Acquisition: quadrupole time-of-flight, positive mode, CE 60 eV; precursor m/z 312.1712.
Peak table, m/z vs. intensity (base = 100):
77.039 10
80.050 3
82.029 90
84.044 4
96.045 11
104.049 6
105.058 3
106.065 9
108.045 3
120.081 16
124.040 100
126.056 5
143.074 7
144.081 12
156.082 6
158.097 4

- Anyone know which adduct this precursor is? [M+H]+
- Formulas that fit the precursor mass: C10H23ClFN7O (+0.8 ppm), C18H21N3O2 (+1.8 ppm), C12H23F2N3O4 (-5.6 ppm), C15H25N3O2S (-9.1 ppm); 26 CHNOPSFCl formulas within 10 ppm
- Provide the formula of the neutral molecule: C18H21N3O2
- Peak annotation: 124.040 C6H6NO2+; 120.081 C8H10N+; 82.029 C4H4NO+
- Groups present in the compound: amide; aniline nitrogen; benzene ring; pyrrolidine
- In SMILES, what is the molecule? Cc1nc(C(=O)N2CC3CN(c4ccccc4)CC3C2)c(C)o1
- Identified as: 2,5-dimethyl-4-{5-phenyl-octahydropyrrolo[3,4-c]pyrrole-2-carbonyl}-1,3-oxazole
